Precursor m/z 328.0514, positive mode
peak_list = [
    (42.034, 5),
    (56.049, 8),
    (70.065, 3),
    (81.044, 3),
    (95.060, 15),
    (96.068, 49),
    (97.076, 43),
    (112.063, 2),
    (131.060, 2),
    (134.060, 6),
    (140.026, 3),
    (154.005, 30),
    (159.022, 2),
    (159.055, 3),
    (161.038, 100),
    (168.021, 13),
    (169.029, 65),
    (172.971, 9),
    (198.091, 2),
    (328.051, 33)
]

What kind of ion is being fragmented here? [M+H]+. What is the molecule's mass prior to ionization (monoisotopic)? 327.0444. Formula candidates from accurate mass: C13H14ClN3O3S (-1.0 ppm), C10H12ClF2N3O5 (+2.4 ppm), C8H17ClF3N3OS2 (-3.8 ppm), C13H17Cl2F2NS (+4.4 ppm); 48 CHNOPSFCl formulas within 5 ppm. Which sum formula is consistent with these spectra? C13H14ClN3O3S. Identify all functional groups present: aniline nitrogen; sulfonamide; benzene ring; pyrazole; aryl chloride. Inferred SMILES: Cc1n[nH]c(C)c1S(=O)(=O)N1CCOc2ccc(Cl)cc21. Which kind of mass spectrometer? Orbitrap ID-X. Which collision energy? NCE 20/30/60 merged.
